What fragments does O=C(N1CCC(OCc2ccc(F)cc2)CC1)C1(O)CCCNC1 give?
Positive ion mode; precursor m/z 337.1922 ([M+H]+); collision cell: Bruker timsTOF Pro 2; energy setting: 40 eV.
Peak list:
Peak | Mass | Rel. Int. | label
:-: | :-: | :-: | :-:
1 | 82.066 | 0.04 | C5H8N+
2 | 84.082 | 0.11 | C5H10N+
3 | 100.076 | 0.24 | C5H10NO+
4 | 109.045 | 1.00 | C7H6F+
5 | 110.054 | 0.10 | C7H7F+
6 | 192.120 | 0.02 | C12H15FN+
7 | 210.130 | 0.14 | C12H17FNO+
